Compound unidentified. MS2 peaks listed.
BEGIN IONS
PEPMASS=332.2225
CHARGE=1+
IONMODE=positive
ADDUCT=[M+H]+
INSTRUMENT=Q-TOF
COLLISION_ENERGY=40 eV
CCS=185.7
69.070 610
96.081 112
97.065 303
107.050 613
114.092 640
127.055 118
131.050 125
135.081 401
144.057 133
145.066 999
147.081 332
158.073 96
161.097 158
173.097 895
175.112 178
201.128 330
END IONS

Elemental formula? C20H29NO3. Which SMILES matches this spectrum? CCOc1ccc(C2(CNC(=O)C3CCCC3)CCOCC2)cc1.
